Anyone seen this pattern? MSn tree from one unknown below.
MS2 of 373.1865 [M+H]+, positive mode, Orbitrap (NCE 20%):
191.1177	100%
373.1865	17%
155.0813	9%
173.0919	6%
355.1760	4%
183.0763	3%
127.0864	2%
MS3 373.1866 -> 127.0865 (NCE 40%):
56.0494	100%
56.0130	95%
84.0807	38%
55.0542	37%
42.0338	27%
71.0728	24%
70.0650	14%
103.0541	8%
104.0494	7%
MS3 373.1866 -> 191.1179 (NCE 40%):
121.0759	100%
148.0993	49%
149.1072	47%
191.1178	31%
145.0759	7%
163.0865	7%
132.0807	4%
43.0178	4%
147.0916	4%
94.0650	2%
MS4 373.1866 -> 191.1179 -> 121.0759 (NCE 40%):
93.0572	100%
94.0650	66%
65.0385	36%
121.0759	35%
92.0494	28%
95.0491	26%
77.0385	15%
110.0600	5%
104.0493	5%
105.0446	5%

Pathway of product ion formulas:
C19H25N4O4+ -(C13H14N2O3)-> C6H11N2O+
C19H25N4O4+ -(C8H10N2O3)-> C11H15N2O+ -(C4H6O)-> C7H9N2+
- Neutral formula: C19H24N4O4
- Assigned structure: CCC1(C)NC(=O)N(CC(=O)Nc2ccc3c(c2)CCCN3C(C)=O)C1=O
